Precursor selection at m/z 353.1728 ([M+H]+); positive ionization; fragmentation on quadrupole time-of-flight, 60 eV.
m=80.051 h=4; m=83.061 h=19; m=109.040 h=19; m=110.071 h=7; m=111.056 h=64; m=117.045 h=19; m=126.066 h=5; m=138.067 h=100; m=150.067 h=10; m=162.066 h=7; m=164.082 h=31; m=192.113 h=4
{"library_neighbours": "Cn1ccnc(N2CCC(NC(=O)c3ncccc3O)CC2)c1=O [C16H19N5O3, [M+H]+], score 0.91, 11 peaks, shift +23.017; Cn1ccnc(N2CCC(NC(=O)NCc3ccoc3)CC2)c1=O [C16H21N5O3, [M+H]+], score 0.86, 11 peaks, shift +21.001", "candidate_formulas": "C11H25F4N4O2P (+1.1 ppm), C18H20N6O2 (+2.1 ppm), C14H28N2O6S (-3.6 ppm), C10H24F4N6OS (-3.7 ppm), C11H25N6O5P (+8.9 ppm); 58 CHNOPSFCl formulas within 10 ppm", "formula": "C18H20N6O2", "rdbe": "12", "groups": "amide; nitrile; pyridine; piperidine", "smiles": "Cc1nc(C(=O)NC2CCN(c3nccn(C)c3=O)CC2)ccc1C#N"}
